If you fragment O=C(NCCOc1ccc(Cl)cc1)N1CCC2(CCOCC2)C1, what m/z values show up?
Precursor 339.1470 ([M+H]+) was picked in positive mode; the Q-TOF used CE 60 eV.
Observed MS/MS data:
>30% | 67.055 [C5H7+]	77.039 [C6H5+]	79.054 [C6H7+]	81.070 [C6H9+]	91.054 [C7H7+]	93.070 [C7H9+]	95.086 [C7H11+]	138.092 [C8H12NO+]
5-30% | 96.081 [C6H10N+]	99.056 [C4H7N2O+]	105.070 [C8H9+]	109.065 [C7H9O+]
